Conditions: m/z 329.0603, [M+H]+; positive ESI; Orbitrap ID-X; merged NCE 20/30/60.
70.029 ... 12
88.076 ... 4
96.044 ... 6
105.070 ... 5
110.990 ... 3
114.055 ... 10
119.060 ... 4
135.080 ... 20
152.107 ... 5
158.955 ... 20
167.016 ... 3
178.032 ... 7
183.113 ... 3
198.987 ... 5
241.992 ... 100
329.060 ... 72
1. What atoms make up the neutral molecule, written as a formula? C12H17BrN4O2
2. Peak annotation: 241.992 C8H9BrN3O+; 158.955 C4H4BrN2+; 70.029 C3H4NO+
3. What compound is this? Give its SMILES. O=C(N1CCOCC1)N1CC(Cn2cc(Br)cn2)C1
